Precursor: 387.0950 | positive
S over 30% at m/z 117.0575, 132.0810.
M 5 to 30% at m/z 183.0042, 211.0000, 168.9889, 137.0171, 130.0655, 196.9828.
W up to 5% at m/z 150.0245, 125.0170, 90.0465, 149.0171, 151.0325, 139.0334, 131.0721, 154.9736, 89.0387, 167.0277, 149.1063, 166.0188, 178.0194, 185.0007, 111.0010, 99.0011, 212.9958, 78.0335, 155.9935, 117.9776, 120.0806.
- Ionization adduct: [M+H]+
- Molecular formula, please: C18H18N4O2S2
- SMILES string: O=C(CSCc1cc(=O)n2ccsc2n1)NCC1(c2ccccn2)CC1
- MS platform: Bruker timsTOF Pro 2
- Which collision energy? 60 eV
- CCS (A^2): 179.6
